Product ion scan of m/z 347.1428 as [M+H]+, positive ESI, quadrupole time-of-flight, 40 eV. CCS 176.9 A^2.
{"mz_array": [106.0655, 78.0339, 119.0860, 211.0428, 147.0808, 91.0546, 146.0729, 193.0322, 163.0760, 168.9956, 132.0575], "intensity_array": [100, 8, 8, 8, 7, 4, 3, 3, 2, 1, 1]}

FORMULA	C18H22N2O3S
FRAGMENTS	211.0428 C10H11O3S+, 147.0808 C10H11O+, 119.0860 C9H11+, 106.0655 C7H8N+, 91.0546 C7H7+, 78.0339 C5H4N+
DIAGNOSTIC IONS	91.0546 = benzyl/tropylium
SMILES	CC(c1ccccn1)N(C)S(=O)(=O)c1cccc2c1OC(C)(C)C2
